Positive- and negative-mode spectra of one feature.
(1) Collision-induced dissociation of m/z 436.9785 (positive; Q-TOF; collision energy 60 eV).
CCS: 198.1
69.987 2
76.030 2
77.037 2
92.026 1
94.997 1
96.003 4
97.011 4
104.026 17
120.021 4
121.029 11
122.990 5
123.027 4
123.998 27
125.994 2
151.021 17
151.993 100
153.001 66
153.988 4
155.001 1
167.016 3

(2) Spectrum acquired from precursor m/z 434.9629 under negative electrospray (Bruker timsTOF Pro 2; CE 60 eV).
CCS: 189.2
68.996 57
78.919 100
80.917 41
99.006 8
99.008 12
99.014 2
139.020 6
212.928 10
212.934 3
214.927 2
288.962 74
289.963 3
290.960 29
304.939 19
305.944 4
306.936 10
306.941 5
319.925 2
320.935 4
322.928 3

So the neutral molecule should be 435.9712 from 436.9785 as [M+H]+, 435.9702 from 434.9629 as [M-H]-.
1. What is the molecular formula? C15H12BrF3N2O3S
2. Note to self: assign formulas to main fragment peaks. from the [M-H]- precursor, 304.939 C12H6BrN2OS-, 288.962 C12H6BrN2O2-, 78.919 Br-, 68.996 CF3-
3. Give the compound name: N-[5-bromo-2-(2,2,2-trifluoroethoxy)pyridin-3-yl]-4-methanesulfinylbenzamide
4. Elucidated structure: CS(=O)c1ccc(C(=O)Nc2cc(Br)cnc2OCC(F)(F)F)cc1
